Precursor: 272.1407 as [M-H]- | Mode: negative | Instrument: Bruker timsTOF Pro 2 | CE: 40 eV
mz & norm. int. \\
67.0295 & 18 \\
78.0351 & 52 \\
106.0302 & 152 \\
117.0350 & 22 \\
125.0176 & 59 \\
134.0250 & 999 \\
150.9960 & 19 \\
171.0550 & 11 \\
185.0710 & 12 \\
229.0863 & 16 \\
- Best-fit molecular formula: C15H19N3O2
- Report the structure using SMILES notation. c1ccnn1CCC(=O)Nc1ccc(OC(C)C)cc1
